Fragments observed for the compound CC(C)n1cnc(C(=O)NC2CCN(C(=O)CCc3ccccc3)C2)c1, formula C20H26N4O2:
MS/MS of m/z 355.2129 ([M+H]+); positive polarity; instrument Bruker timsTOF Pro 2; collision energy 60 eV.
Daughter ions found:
68.014 (2), 70.066 (4), 77.040 (2), 79.055 (2), 91.055 (7), 94.040 (2), 95.025 (100), 103.055 (2), 105.070 (15), 135.067 (3), 137.072 (28)
CCS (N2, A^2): 181.7
